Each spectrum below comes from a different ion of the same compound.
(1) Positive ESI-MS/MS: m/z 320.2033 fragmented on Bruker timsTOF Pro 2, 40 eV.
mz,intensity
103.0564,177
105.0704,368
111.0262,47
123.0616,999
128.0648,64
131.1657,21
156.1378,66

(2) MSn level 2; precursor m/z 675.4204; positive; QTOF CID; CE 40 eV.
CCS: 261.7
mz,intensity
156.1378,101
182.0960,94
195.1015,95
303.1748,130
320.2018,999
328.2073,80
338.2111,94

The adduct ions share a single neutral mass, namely 337.2066 from 320.2033 as [M+H-H2O]+; 337.2066 from 675.4204 as [2M+H]+.
formula	C19H28FNO3
fragments	from the [2M+H]+ precursor, 320.2018 C19H27FNO2+, 195.1015 C11H15O3+, 156.1378 C9H18NO+
smiles	CC(CC(=O)NCC(C)(C)C1(O)CCOCC1)c1ccc(F)cc1
